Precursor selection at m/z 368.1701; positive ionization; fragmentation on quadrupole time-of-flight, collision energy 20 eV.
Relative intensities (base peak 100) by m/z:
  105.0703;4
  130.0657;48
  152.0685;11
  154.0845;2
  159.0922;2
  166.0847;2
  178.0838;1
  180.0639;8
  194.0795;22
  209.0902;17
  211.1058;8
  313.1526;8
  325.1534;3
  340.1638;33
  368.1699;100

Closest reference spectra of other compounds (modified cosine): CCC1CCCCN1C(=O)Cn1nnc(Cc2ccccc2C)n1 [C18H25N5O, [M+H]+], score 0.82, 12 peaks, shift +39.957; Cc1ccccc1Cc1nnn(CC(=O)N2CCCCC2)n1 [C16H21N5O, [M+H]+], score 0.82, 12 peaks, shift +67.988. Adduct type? [M+H]+. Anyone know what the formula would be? C17H20F3N5O. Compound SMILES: Cc1ccc(Cc2nnn(CC(=O)N3CCCC(C(F)(F)F)C3)n2)cc1.
